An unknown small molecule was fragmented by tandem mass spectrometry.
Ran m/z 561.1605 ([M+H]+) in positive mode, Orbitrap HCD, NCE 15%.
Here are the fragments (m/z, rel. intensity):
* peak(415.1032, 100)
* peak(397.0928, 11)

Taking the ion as [M+H]+, the neutral mass is 561.1605 - 1.0073 = 560.1532 Da.
There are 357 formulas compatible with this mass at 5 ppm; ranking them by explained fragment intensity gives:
C30H31Cl2FO5 -0.1 ppm, 100%
C33H20N8S +0.1 ppm, 100%
C24H24Cl2F2N10 +0.3 ppm, 100%
C35H23F3N2S -0.3 ppm, 100%
C27H28O13 +0.4 ppm, 100%
Equal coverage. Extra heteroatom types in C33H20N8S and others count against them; C27H28O13 stands (+0.4 ppm, RDBE 14).
Identify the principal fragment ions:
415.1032 C21H19O9+, loss of an anhydro-deoxyhexose (C6H10O4)
397.0928 C21H17O8+, loss of C6H12O5
Rough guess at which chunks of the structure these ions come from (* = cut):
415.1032 *OC1C(O)C(=O)C(C)OC1c1c(O)cc2oc(-c3ccc(O)cc3)cc(=O)c2c1O
397.0928 *C1C(O)C(=O)C(C)OC1c1c(O)cc2oc(-c3ccc(O)cc3)cc(=O)c2c1O
To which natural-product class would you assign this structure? Shikimates and Phenylpropanoids / Flavonoids / Flavones
The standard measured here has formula C27H28O13 and structure CC1OC(c2c(O)cc3oc(-c4ccc(O)cc4)cc(=O)c3c2O)C(OC2OC(C)C(O)C(O)C2O)C(O)C1=O.
